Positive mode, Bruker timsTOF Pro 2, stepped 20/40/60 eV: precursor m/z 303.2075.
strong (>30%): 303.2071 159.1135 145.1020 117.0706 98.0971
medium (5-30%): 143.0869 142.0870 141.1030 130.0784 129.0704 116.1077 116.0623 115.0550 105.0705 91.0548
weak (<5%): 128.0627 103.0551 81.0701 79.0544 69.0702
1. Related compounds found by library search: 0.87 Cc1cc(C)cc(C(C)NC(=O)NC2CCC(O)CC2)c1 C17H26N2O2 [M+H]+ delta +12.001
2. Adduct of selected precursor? [M+H]+
3. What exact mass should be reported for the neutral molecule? 302.1994
4. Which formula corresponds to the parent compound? C18H26N2O2
5. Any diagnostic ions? 91.0548 = benzyl/tropylium
6. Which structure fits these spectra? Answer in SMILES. CC(O)C1CCN(C(=O)NC2CCCCc3ccccc32)C1
